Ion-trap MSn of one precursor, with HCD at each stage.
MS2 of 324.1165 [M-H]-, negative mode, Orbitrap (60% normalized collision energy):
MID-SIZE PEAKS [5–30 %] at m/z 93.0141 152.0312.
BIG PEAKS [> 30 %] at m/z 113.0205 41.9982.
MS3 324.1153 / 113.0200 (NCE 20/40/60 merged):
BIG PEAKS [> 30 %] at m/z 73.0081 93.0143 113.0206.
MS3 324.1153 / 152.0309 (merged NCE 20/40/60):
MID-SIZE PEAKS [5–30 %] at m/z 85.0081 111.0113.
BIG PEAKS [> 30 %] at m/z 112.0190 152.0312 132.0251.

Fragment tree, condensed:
C15H16F2N3O3-, minus C9H13N3O3 gives C6H3F2-
C15H16F2N3O3-, minus C7H12N2O3 gives C8H4F2N-
formula: C15H17F2N3O3
smiles: O=C(CNC(=O)c1ccc(F)c(F)c1)NC1CCCCNC1=O
